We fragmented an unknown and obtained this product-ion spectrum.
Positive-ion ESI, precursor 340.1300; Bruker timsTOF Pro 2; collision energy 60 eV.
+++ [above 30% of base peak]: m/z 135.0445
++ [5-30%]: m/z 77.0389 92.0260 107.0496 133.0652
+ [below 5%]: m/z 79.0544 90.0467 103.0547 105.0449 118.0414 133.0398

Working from [M+H]+: M = 340.1300 - 1.0073 = 339.1227 Da.
Note: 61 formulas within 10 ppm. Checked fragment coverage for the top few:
C11H17N9O2S +0.4 ppm, 100%
C15H18FN3O5 -1.0 ppm, 100%
C18H17N3O4 +2.4 ppm, 100%
C16H22NO5P -2.5 ppm, 100%
Tied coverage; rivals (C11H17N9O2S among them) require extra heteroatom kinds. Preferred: C18H17N3O4, +2.4 ppm, RDBE 12.
What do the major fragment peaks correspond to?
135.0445 C8H7O2+, loss of C10H11N3O2
107.0496 C7H7O+, loss of C11H11N3O3
79.0544 C6H7+, loss of C12H11N3O4
77.0389 C6H5+, loss of C12H13N3O4; phenyl
Suggested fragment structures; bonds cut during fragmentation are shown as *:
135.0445 *COc1cccc(C(*)=O)c1
107.0496 *c1ccc(OC)cc1
The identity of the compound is CNC(=O)c1cccc(OCc2nnc(-c3ccc(OC)cc3)o2)c1, formula C18H17N3O4.
